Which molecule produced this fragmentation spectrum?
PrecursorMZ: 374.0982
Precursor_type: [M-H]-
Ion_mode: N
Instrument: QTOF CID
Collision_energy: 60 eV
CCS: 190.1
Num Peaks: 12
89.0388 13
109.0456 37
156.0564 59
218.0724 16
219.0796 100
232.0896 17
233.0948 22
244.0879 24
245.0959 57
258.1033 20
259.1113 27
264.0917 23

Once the [M-H]- adduct is accounted for, M = 374.0982 + 1.0073 = 375.1055 Da.
120 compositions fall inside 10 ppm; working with C18H18FN3O3S (+0.5 ppm; RDBE 11).
Fragment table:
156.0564 C9H6N3-, loss of C9H11FO3S
109.0456 C7H6F-, loss of C11H11N3O3S
89.0388 C7H5-, loss of C11H12FN3O3S
Possible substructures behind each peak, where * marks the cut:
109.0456 *c1cccc(C)c1F
89.0388 *c1cccc(C)c1*
Note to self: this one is Cc1cccc(S(=O)(=O)Nc2ccc3[nH]c(C4CCCO4)nc3c2)c1F, C18H18FN3O3S.
